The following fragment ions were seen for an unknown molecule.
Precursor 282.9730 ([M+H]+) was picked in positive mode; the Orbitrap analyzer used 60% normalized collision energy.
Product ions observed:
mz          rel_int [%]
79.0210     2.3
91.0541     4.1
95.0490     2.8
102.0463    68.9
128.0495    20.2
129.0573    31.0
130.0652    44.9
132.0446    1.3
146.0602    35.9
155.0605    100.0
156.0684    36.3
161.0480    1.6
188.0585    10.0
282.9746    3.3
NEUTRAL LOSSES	I (an iodine radical) to 156.0684, HI (hydrogen iodide) to 155.0605
FORMULA	C10H7IN2
CLASS	Diazines / Pyrimidines and pyrimidine derivatives
SMILES	Ic1cc(-c2ccccc2)ncn1
NAME	4-iodo-6-phenylpyrimidine
